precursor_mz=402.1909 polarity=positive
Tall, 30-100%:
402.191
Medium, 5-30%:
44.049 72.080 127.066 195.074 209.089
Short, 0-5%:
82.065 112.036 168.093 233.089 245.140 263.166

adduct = [M+H]+
formula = C18H23F4N5O
smiles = CCc1ncnc(N2CC3CN(C4CCN(CC(F)(F)F)C4=O)CC3C2)c1F
instrument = Orbitrap ID-X
collision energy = NCE 20/45/60 merged
